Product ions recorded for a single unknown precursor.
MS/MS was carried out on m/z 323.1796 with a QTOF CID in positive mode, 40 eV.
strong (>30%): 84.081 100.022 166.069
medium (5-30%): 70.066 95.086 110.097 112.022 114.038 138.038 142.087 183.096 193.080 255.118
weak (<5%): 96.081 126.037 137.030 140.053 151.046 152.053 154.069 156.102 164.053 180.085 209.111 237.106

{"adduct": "[M+H]+", "formula": "C17H26N2O2S", "smiles": "Cc1csc(C2CCCCN2C(=O)C(C)OC2CCCC2)n1"}
